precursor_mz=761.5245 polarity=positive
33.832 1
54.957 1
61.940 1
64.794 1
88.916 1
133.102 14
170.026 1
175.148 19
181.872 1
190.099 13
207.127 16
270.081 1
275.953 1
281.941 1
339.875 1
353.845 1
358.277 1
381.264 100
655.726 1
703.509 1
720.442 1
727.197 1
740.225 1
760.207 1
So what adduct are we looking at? [2M+H]+. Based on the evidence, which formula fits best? C23H32N4O. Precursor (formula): C46H65N8O2+. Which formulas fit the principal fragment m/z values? 381.264 C23H33N4O+; 190.099 C10H12N3O+; 175.148 C13H19+; 133.102 C10H13+. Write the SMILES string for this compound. CC(C)c1ccc(C(NC(=O)C2CCN(c3cnccn3)CC2)C(C)C)cc1. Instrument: Bruker timsTOF Pro 2. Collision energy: 20/40/60 eV combined. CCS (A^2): 287.7.
